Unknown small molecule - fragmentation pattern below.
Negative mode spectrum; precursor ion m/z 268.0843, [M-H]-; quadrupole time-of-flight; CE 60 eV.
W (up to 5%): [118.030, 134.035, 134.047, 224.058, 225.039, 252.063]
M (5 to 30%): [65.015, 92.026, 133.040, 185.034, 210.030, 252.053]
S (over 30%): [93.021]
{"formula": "C13H11N5O2", "smiles": "COc1ccc(C(=O)Nc2ccnc3ncnn23)cc1"}
